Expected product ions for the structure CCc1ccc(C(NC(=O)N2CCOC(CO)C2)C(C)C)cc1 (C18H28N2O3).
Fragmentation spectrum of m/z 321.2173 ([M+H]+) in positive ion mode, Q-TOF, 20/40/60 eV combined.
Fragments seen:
91.0548	19
104.0624	5
105.0702	4
117.0704	7
118.0866	35
119.0861	100
133.1017	7
144.0658	3
161.1330	67
321.2179	7
Collision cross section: 180.7
